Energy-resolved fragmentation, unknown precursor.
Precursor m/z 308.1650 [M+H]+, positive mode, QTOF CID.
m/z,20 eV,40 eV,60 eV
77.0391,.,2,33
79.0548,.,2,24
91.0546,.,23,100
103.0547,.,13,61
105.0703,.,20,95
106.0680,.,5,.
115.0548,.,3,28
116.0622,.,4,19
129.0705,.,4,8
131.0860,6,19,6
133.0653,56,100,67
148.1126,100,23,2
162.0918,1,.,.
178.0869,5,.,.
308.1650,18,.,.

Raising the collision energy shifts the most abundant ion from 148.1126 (C10H14N+) to 91.0546 (C7H7+).
What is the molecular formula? C20H21NO2. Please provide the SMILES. O=C(NCC1(c2ccccc2)CC1)C1CCc2cccc(O)c21.
